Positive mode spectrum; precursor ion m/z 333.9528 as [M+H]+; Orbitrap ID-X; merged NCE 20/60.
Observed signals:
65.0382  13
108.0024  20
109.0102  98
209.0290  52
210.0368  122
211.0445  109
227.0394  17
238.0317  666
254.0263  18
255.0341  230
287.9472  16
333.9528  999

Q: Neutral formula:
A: C14H8BrNO2S
Q: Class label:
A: Benzothiazoles
Q: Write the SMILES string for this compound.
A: O=C(O)c1ccc2nc(-c3ccccc3Br)sc2c1
